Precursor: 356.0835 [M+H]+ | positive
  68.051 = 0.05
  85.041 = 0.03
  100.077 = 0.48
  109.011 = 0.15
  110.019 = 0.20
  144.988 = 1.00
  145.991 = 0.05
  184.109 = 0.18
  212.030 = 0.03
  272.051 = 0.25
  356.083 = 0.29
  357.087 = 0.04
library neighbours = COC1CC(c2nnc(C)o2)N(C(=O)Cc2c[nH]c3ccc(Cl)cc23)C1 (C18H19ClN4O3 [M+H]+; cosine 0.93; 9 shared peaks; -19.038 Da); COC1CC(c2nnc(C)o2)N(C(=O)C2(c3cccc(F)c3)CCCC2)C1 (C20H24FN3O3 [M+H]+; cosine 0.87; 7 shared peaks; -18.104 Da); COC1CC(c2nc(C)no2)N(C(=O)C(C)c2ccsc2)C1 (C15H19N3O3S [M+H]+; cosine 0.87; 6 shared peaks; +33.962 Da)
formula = C15H18ClN3O3S
fragments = 272.051 C12H15ClNO2S+, 184.109 C8H14N3O2+, 144.988 C6H6ClS+, 110.019 C6H6S+, 100.077 C5H10NO+
smiles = COC1CC(c2nnc(C)o2)N(C(=O)C(C)c2ccc(Cl)s2)C1
name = 2-(5-chlorothiophen-2-yl)-1-[(2R,4R)-4-methoxy-2-(5-methyl-1,3,4-oxadiazol-2-yl)pyrrolidin-1-yl]propan-1-one
instrument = Bruker timsTOF Pro 2
collision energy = stepped 20/40/60 eV
ccs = 175.6
